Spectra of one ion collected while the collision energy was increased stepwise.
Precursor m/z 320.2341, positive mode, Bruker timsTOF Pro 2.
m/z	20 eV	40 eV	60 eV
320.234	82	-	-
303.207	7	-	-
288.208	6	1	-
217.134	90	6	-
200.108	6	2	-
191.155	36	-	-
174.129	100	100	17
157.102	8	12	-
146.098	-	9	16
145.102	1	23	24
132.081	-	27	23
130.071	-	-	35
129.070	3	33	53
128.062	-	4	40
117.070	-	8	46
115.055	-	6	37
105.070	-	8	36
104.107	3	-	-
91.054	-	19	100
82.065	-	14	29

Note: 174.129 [C12H16N+] is the top peak at low CE, replaced by 91.054 [C7H7+] once the energy is high.
- Adduct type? [M+H]+
- What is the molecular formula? C18H29N3O2
- Top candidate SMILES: CCC(COC)NC(=O)N1CCC(CN)(c2ccccc2)CC1
